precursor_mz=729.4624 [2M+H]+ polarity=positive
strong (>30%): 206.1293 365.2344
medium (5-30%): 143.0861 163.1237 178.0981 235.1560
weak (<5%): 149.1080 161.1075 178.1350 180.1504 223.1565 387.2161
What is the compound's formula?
C22H28N4O
MS2 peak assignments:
365.2344 C22H29N4O+, 235.1560 C12H19N4O+, 206.1293 C11H16N3O+, 178.0981 C9H12N3O+, 163.1237 C10H15N2+
Title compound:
N-{1H,1aH,2H,3H,7bH-cyclopropa[a]naphthalen-1-yl}-4-(1-ethyl-1H-pyrazol-4-yl)piperidine-1-carboxamide
Enter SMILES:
c1(C2CCN(C(=O)NC3C4CCc5ccccc5C43)CC2)cnn(CC)c1
Instrument:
Bruker timsTOF Pro 2
Which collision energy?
stepped 20/40/60 eV
CCS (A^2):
281.6
